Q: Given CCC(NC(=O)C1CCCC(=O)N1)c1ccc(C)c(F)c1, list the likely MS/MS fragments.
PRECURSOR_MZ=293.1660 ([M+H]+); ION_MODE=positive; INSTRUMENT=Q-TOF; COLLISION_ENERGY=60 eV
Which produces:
strong (>30%): 123.0608 [C8H8F+]
medium (5-30%): 103.0548 103.0528 [C8H7+] 97.0434 [C6H6F+] 77.0385 [C6H5+]
weak (<5%): 109.0461 [C7H6F+] 101.0373 [C8H5+] 98.0584 [C5H8NO+]
Collision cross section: 179.7
